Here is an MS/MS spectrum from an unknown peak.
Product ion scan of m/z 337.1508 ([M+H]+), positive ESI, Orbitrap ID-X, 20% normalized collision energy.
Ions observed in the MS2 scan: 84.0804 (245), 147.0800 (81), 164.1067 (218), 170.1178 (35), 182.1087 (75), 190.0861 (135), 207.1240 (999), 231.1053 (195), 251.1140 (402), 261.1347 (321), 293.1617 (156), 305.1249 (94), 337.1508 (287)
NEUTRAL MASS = 336.1434
PRECURSOR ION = C15H21N4O5+
FRAGMENTS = 261.1347 C13H17N4O2+; 251.1140 C11H15N4O3+; 207.1240 C10H15N4O+
DIAGNOSTIC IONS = 84.0804 = tetrahydropyridinium (piperidine type)
FORMULA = C15H20N4O5
RDBE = 8
GROUPS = carboxylic acid, amide, methoxy, piperidine
SMILES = COCCC(=O)N1CCC(NC(=O)c2cnc(C(=O)O)cn2)CC1
